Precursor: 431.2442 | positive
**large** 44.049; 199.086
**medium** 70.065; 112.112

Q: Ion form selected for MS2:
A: [M+H]+
Q: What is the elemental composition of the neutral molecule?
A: C26H30N4O2
Q: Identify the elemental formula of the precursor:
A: C26H31N4O2+
Q: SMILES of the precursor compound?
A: Cc1ccccc1-n1ncc(C(=O)NC2CC3(CCN(C)CC3)Oc3ccccc32)c1C
Q: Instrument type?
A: Orbitrap ID-X
Q: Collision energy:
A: NCE 60
